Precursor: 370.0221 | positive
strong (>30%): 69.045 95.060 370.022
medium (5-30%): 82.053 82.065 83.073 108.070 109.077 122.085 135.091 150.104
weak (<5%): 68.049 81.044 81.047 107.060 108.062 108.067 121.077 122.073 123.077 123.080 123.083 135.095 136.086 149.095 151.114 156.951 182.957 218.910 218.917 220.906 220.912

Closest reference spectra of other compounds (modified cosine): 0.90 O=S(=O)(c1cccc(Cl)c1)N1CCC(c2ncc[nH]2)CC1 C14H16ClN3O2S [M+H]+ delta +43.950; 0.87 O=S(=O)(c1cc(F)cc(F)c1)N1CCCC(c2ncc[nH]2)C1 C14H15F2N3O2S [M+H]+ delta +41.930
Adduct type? [M+H]+
What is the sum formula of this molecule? C14H16BrN3O2S
2D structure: O=S(=O)(c1ccc(Br)cc1)N1CCC(c2ncc[nH]2)CC1
Instrument: Bruker timsTOF Pro 2
Which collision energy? 40 eV
Collision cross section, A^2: 174.7
